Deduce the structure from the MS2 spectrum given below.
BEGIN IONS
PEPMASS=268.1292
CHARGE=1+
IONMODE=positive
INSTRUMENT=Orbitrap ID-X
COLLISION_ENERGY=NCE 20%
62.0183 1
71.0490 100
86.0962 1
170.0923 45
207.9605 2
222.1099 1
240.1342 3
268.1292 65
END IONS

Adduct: [M+H]+
Formula: C12H17N3O4
Smiles: N1(C(=O)C2CCCO2)CCC(c2n[nH]c(=O)o2)CC1
